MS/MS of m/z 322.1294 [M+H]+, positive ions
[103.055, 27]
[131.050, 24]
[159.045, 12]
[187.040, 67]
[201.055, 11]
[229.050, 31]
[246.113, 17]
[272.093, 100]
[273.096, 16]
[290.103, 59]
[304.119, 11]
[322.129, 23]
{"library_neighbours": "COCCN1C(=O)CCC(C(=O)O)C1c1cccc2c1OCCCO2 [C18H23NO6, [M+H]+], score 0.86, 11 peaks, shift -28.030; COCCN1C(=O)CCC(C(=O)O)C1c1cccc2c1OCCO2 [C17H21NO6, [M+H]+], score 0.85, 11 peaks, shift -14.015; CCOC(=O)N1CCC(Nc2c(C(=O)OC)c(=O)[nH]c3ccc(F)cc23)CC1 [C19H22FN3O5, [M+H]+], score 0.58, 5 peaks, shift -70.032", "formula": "C16H19NO6", "smiles": "COCCN1C(=O)CCC(C(=O)O)C1c1cccc2c1OCO2", "instrument": "Bruker timsTOF Pro 2", "collision_energy": "20/40/60 eV combined", "ccs": "167.5"}
